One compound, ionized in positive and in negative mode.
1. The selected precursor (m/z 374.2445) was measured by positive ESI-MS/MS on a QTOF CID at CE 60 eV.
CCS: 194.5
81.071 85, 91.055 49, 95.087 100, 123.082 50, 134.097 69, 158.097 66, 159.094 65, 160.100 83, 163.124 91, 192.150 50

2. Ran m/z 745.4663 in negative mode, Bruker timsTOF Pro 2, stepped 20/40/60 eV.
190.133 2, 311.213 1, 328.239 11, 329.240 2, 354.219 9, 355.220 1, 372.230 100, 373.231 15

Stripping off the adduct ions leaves 373.2372 from 374.2445 as [M+H]+; 373.2368 from 745.4663 as [2M-H]-.
Q: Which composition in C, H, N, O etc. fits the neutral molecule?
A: C21H31N3O3
Q: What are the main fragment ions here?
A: from the [M+H]+ precursor, 163.124 C10H15N2+; 160.100 C10H12N2+; 134.097 C9H12N+; 95.087 C7H11+; 81.071 C6H9+
Q: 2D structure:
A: CC(C)(C)c1ncc2c(n1)CCN(C(=O)CC1(CC(=O)O)CCCCC1)C2
Q: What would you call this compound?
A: 2-[1-(2-{2-tert-butyl-5H,6H,7H,8H-pyrido[4,3-d]pyrimidin-6-yl}-2-oxoethyl)cyclohexyl]acetic acid
